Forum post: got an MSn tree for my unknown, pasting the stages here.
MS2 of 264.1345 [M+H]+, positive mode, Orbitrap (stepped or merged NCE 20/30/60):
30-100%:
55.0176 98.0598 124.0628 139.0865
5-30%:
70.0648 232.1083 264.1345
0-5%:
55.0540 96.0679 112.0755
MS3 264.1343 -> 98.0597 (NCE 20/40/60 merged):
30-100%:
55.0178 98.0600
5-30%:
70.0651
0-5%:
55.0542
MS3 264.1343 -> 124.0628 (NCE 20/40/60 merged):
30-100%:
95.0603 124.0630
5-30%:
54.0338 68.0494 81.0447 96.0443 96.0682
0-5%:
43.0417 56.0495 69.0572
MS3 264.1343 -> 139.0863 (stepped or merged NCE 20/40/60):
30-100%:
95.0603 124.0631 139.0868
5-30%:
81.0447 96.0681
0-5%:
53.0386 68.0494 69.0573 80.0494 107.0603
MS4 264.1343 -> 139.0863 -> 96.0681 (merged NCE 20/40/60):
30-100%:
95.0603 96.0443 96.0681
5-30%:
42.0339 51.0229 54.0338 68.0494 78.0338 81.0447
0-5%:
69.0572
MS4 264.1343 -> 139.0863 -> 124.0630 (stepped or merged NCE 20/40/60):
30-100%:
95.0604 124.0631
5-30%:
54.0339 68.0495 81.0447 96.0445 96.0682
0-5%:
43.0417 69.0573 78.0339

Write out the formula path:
C13H18N3O3+ -(C8H10N2O2)-> C5H8NO+
C13H18N3O3+ -(C7H10NO2)-> C6H8N2O+
C13H18N3O3+ -(C6H7NO2)-> C7H11N2O+ -(C2H3O)-> C5H8N2+
C13H18N3O3+ -(C6H7NO2)-> C7H11N2O+ -(CH3)-> C6H8N2O+
{"formula": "C13H17N3O3", "smiles": "COc1ncc(C)cc1NC(=O)C1CCCC(=O)N1", "name": "(2R)-N-(2-methoxy-5-methylpyridin-3-yl)-6-oxopiperidine-2-carboxamide"}
